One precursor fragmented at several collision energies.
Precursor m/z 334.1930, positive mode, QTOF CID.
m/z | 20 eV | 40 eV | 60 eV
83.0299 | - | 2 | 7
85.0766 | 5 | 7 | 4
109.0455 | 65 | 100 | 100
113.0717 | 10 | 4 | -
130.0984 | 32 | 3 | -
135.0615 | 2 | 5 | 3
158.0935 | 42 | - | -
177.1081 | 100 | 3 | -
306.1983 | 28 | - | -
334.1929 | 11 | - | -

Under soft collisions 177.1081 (C12H14F+) leads; under hard collisions 109.0455 (C7H6F+) leads.
Q: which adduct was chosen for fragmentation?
[M+H]+
Determine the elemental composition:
C18H24FN3O2
Compound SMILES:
O=C1CN(CC(=O)NC(c2ccc(F)cc2)C2CCCC2)CCN1
